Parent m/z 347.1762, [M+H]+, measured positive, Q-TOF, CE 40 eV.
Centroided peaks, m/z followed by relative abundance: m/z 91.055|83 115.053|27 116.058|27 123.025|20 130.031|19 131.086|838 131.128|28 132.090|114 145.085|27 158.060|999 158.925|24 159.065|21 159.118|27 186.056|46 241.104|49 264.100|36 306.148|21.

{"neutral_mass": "346.1681", "precursor_ion": "C22H23N2O2+", "formula": "C22H22N2O2", "rdbe": "13", "smiles": "C=C1c2ccccc2C(=O)N1CC(=O)N(C)C1CCCc2ccccc21"}
